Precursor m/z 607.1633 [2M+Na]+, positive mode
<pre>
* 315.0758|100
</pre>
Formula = C14H13FN2O4
Instrument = Bruker timsTOF Pro 2
Collision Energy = 40 eV
Ccs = 249.8
